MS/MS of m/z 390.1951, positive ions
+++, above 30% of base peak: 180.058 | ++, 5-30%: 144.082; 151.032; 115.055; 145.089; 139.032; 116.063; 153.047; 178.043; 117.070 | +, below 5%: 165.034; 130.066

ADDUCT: [M+H]+
FORMULA: C21H28ClN3O2
FRAGMENTS: 180.058 C10H11ClN+, 151.032 C9H8Cl+, 144.082 C10H10N+
GROUPS: amide, tertiary amine, benzene ring, piperidine, pyrrolidine, aryl chloride
SMILES: O=C(CN1CCc2ccc(Cl)cc2C1)N1CCC(C(=O)N2CCCC2)CC1
INSTRUMENT: Bruker timsTOF Pro 2
COLLISION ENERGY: 60 eV
CCS: 191.7
